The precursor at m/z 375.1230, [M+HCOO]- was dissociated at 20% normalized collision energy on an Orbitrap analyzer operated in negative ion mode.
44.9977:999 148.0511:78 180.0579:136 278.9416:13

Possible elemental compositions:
C17H19ClN4O (+0.2 ppm), C14H28ClFOS2 (-1.9 ppm), C11H23FN2O6S (-3.9 ppm); 32 CHNOPSFCl formulas within 5 ppm
Formula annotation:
C17H19ClN4O
Ion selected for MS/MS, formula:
C18H20ClN4O3-
Identify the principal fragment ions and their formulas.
180.0579 C10H11ClN-; 148.0511 C7H6N3O-
Q: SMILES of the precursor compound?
CC1(C)CN(C(=O)C2CCc3nncn3C2)c2cccc(Cl)c21
